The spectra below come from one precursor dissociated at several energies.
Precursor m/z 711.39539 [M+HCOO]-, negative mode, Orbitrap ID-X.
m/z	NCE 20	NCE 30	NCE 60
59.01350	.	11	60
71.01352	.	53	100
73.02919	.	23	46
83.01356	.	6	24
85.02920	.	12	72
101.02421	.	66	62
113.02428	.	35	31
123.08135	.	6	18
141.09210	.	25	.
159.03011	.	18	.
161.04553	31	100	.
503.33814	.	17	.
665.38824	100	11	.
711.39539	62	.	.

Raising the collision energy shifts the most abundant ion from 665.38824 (C36H57O11-) to 71.01352 (C3H3O2-).
{"fragments": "665.38824 C36H57O11-, 503.33814 C30H47O6-, 161.04553 C6H9O5-, 159.03011 C6H7O5-, 141.09210 C8H13O2-, 123.08135 C8H11O-, 113.02428 C5H5O3-, 101.02421 C4H5O3-", "formula": "C36H58O11", "class": "Lipids and lipid-like molecules > Steroids and steroid derivatives > Steroidal glycosides", "smiles": "CC(C)=CCC(O)C(C)(O)C1C(O)CC2(C)C3CC=C4C(CC(O)C(OC5OC(CO)C(O)C(O)C5O)C4(C)C)C3(C)C(=O)CC12C"}
